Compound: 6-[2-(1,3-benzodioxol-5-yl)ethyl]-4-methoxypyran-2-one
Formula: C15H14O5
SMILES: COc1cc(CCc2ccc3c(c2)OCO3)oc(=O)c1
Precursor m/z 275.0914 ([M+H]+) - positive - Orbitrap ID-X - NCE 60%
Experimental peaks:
{"ions": [[77.0384, 6], [79.0540, 15], [95.0489, 9], [105.0333, 9], [135.0439, 100]]}
